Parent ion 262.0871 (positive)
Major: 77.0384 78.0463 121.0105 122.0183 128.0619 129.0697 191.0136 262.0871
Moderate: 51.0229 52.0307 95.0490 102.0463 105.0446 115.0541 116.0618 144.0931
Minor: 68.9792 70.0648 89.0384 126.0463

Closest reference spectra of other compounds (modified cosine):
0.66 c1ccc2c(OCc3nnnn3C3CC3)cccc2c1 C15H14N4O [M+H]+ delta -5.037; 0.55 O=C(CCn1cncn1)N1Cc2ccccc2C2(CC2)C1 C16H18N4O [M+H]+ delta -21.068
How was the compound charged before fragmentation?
[M+H]+
Elemental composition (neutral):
C12H14F3NS
Major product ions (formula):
191.0136 C8H6F3S+, 129.0697 C10H9+, 122.0183 C7H6S+, 121.0105 C7H5S+, 78.0463 C6H6+
Molecular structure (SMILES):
FC(F)(F)Sc1ccc(C2CCCNC2)cc1
Instrument:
Orbitrap ID-X, MSn scans merged into one pseudo-MS2
Which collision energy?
NCE 20/40/45/60 merged
